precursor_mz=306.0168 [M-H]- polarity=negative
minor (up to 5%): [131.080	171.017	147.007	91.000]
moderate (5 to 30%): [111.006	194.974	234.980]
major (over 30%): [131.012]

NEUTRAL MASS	307.0238
FORMULA	C10H8F3N3O3S
FRAGMENTS	194.974 C6H2F3O2S-; 131.012 C6H2F3-
SMILES	CCc1nc(NS(=O)(=O)c2cc(F)c(F)c(F)c2)no1
INSTRUMENT	Bruker timsTOF Pro 2
COLLISION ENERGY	40 eV
CCS	158.7
